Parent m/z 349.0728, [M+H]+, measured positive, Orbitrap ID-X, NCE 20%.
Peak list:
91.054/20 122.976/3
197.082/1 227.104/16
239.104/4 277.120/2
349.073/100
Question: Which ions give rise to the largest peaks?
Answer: 239.104 C12H11N6+, 227.104 C11H11N6+, 122.976 C4H5Cl2+, 91.054 C7H7+
Question: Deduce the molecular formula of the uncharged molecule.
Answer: C15H14Cl2N6
Question: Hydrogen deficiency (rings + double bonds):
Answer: 11
Question: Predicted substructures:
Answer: benzene ring, pyrimidine
Question: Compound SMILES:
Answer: C1(Cl)(Cl)CC1CNc1ncnc2c1nnn2Cc1ccccc1
